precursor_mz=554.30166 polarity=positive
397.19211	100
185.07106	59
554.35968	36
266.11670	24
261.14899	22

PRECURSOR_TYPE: [M+H-2H2O]+. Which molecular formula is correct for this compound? C34H43N3O6. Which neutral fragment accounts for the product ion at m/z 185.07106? C23H31NO3. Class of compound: Organoheterocyclic compounds > Indoles and derivatives > Indoles. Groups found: amide, lactam, ketone, alcohol, benzene ring, indole. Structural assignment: CC(=O)NC1CC(=O)C23C(=O)NC(Cc4c[nH]c5ccccc45)C2C(C)=C(C)C(O)C3C=CCC(C)C=C(C)C(O)C1O. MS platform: Orbitrap ID-X. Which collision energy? NCE 20%.
